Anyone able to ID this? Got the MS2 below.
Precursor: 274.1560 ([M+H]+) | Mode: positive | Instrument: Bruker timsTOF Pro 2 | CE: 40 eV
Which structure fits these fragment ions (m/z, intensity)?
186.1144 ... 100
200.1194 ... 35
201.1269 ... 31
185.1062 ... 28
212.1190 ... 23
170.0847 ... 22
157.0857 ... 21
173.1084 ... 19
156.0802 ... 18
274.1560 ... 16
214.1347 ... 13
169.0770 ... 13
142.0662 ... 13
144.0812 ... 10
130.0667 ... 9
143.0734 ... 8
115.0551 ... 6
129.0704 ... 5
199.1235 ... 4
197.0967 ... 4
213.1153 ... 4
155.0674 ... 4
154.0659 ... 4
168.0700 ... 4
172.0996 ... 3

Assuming [M+H]+, what neutral mass results? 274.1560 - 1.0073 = 273.1487 Da.
14 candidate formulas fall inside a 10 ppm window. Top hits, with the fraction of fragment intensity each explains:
C12H20FN3O3 -0.5 ppm, 49%
C13H24NO3P -2.4 ppm, 79%
C15H19N3O2 +3.6 ppm, 99%
C8H16FN9O +9.3 ppm, 95%
C10H17F2N7 -9.6 ppm, 84%
Selected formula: C15H19N3O2 (error +3.6 ppm, RDBE 8).
Peak-by-peak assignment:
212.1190 C13H14N3+, loss of C2H6O2
200.1194 C12H14N3+, loss of C3H6O2 (methyl acetate or propionic acid)
186.1144 C12H14N2+, loss of C3H6NO2
185.1062 C12H13N2+, loss of C3H7NO2
170.0847 C11H10N2+, loss of C4H10NO2
Cleaved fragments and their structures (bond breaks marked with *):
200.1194 *NCc1cc(N(C)C)nc2ccccc12
186.1144 *Cc1cc(N(C)C)nc2ccccc12
185.1062 *Cc1cc(N(C)C)nc2ccccc12
170.0847 *c1cc(N(C)C)nc2ccccc12
The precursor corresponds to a C15H19N3O2 species with structure COCC(=O)NCc1cc(N(C)C)nc2ccccc12.
